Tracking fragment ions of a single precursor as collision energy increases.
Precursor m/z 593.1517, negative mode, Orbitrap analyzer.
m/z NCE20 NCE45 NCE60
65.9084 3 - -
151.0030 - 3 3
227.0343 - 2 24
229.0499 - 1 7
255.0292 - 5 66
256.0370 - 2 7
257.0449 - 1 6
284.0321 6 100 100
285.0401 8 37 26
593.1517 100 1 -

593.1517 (C27H29O15-) rules the low-energy spectrum, and 284.0321 (C15H8O6-) rules the high-energy one.
adduct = [M-H]-
formula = C27H30O15
np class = Shikimates and Phenylpropanoids / Flavonoids
name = Kaempferol 3-robinobioside
smiles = CC1OC(OCC2OC(Oc3c(-c4ccc(O)cc4)oc4cc(O)cc(O)c4c3=O)C(O)C(O)C2O)C(O)C(O)C1O
